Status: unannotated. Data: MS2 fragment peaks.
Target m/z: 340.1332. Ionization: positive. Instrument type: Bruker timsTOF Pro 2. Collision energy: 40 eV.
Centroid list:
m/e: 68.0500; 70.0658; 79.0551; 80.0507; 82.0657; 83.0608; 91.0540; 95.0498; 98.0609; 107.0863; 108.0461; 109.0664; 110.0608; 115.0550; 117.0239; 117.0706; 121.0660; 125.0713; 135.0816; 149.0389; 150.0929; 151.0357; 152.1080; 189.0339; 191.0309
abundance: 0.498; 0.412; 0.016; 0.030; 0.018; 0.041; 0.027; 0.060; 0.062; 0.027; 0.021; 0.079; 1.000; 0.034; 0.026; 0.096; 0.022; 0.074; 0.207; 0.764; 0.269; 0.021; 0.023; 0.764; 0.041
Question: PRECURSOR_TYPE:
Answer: [M+H]+
Question: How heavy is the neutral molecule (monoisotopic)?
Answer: 339.1253
Question: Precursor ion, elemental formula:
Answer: C15H22N3O4S+
Question: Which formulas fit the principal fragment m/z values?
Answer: 110.0608 C6H8NO+; 70.0658 C4H8N+; 68.0500 C4H6N+
Question: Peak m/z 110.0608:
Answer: C6H8NO+
Question: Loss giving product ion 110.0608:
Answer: C9H14N2O3S
Question: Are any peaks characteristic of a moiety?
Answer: 70.0658 = pyrrolinium (proline/pyrrolidine immonium)
Question: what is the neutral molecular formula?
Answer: C15H21N3O4S
Question: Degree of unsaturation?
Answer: 7
Question: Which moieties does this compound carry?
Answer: sulfonamide, pyrrolidine, furan
Question: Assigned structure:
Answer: Cc1ccc(C2CCCN2S(=O)(=O)NCc2c(C)noc2C)o1
